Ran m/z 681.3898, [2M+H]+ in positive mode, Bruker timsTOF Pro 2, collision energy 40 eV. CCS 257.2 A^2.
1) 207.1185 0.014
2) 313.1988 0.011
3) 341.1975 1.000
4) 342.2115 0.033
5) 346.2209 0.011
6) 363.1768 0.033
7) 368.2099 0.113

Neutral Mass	340.1899
Formula	C19H24N4O2
